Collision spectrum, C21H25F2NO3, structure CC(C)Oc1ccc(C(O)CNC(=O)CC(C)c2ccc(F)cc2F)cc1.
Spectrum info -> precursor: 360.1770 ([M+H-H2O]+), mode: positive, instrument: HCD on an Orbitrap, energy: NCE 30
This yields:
| M/Z | Relative intensity |
| ---: | ---: |
| 178.1226 | 100 |
| 136.0754 | 20 |
| 141.0508 | 19 |
| 119.0487 | 3 |
